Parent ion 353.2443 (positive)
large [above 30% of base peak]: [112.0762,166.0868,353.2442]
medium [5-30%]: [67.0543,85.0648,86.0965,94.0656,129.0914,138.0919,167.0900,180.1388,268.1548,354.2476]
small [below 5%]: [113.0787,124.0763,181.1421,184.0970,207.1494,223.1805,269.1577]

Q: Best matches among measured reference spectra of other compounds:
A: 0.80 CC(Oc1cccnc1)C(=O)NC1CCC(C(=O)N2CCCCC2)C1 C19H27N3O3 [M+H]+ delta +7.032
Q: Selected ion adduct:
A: [M+H]+
Q: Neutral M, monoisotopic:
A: 352.2362
Q: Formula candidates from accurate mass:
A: C12H32N8O2S (+0.4 ppm), C19H32N2O4 (+2.3 ppm), C17H37O5P (-2.4 ppm), C17H31F3N2O2 (+9.3 ppm); 26 CHNOPSFCl formulas within 10 ppm
Q: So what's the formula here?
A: C19H32N2O4
Q: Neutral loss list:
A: C5H11N (piperidine) to 268.1548
Q: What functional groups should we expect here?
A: amide, piperidine
Q: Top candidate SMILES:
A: CC(OCC1CCCO1)C(=O)NC1CCC(C(=O)N2CCCCC2)C1
Q: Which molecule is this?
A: 2-[(oxolan-2-yl)methoxy]-N-[(1S,3R)-3-(piperidine-1-carbonyl)cyclopentyl]propanamide
Q: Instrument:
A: Bruker timsTOF Pro 2
Q: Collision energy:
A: 20/40/60 eV combined
Q: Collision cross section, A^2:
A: 190.1
